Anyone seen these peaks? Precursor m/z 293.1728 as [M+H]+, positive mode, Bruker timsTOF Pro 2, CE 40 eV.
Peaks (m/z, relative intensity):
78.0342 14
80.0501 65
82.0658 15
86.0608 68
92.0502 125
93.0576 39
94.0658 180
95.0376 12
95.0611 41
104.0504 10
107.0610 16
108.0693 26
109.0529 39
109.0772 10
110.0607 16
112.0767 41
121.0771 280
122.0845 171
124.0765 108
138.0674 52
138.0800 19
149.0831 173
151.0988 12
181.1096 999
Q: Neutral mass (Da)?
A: 292.1648
Q: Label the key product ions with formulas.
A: 181.1096 C8H13N4O+; 149.0831 C7H9N4+; 138.0674 C6H8N3O+; 95.0611 C5H7N2+; 94.0658 C6H8N+; 92.0502 C6H6N+; 86.0608 C4H8NO+; 80.0501 C5H6N+
Q: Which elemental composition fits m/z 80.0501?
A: C5H6N+
Q: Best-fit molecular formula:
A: C13H20N6O2
Q: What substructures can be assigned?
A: methoxy, tertiary amine, pyrrolidine
Q: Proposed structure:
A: C1(OC)CN(Cc2nc(C(C)C)no2)CC1c1c[nH]nn1
